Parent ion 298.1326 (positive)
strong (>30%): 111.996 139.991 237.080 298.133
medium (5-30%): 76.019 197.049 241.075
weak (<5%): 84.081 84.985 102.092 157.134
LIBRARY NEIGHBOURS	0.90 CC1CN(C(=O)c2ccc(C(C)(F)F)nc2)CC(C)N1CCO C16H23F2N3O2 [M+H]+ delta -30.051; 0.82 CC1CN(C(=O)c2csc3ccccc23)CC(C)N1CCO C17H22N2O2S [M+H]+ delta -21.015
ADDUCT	[M+H]+
FORMULA	C14H20ClN3O2
PRECURSOR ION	C14H21ClN3O2+
FRAGMENTS	237.080 C12H14ClN2O+; 139.991 C6H3ClNO+; 111.996 C5H3ClN+
SMILES	CC1CN(C(=O)c2cncc(Cl)c2)CC(C)N1CCO
NAME	2-[(2R,6S)-4-(5-chloropyridine-3-carbonyl)-2,6-dimethylpiperazin-1-yl]ethan-1-ol
INSTRUMENT	Bruker timsTOF Pro 2
COLLISION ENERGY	20/40/60 eV combined
CCS	173.3
